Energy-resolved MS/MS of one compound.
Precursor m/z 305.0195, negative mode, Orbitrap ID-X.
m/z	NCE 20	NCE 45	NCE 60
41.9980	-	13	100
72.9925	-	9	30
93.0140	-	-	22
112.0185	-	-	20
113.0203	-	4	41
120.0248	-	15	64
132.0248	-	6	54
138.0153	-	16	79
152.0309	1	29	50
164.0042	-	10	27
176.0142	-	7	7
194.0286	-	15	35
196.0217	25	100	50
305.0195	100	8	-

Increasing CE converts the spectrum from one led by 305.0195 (C14H7F2N2O2S-) to one led by 41.9980 (CNO-).
Which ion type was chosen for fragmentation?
[M-H]-
Fragment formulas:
164.0042 C7H4N2OS-, 138.0153 C7H2F2N-, 120.0248 C7H3FN-, 113.0203 C6H3F2-, 93.0140 C6H2F-, 41.9980 CNO-
Proposed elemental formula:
C14H8F2N2O2S
Canonical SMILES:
O=C(Nc1cc(-c2cccs2)no1)c1cc(F)cc(F)c1
Proper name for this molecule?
3,5-DIFLUORO-N-[3-(THIOPHEN-2-YL)-1,2-OXAZOL-5-YL]BENZAMIDE
